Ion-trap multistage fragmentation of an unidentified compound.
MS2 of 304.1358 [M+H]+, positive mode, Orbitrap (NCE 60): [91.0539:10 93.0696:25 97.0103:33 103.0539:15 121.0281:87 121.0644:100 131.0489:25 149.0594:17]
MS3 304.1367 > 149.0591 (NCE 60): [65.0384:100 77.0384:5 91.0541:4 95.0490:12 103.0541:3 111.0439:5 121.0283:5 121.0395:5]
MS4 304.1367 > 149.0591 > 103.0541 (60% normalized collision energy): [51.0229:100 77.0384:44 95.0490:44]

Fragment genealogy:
C17H22NO2S+ -(C8H13NS)-> C9H9O2+ -(CH2O2)-> C8H7+
MolecularFormula: C17H21NO2S. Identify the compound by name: 2-ethoxy-N-[2-methyl-2-(thiophen-3-yl)propyl]benzamide. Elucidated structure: CCOc1ccccc1C(=O)NCC(C)(C)c1ccsc1.
